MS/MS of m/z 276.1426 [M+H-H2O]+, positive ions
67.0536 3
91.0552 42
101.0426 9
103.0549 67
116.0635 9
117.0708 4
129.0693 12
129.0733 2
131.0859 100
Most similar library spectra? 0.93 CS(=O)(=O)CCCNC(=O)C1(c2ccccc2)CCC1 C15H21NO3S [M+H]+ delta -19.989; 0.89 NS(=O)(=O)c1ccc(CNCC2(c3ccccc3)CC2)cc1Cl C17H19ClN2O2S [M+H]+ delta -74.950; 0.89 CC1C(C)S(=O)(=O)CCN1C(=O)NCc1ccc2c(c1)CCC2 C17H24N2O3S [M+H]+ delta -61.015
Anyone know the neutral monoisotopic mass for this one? 293.1449
What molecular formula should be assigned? C16H23NO2S
Which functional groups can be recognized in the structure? amide, alcohol, thioether, benzene ring
Proposed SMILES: CSCC(C)(O)CNC(=O)C1(c2ccccc2)CCC1
Record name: N-[2-hydroxy-2-methyl-3-(methylsulfanyl)propyl]-1-phenylcyclobutane-1-carboxamide
Which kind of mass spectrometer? Bruker timsTOF Pro 2
Energy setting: 40 eV
CCS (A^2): 168.9
